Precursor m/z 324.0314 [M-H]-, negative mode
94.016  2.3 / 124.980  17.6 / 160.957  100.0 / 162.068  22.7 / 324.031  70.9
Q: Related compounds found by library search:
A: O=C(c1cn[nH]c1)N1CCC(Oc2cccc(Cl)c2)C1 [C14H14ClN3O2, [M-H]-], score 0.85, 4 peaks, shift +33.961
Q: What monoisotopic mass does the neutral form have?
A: 325.0385
Q: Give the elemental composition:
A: C14H13Cl2N3O2
Q: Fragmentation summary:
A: 162.068 C8H8N3O-, 160.957 C6H3Cl2O-, 124.980 C6H2ClO-
Q: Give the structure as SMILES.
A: O=C(c1cn[nH]c1)N1CCC(Oc2ccc(Cl)c(Cl)c2)C1
Q: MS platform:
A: Bruker timsTOF Pro 2
Q: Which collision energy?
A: 20/40/60 eV combined
Q: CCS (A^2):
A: 182.3
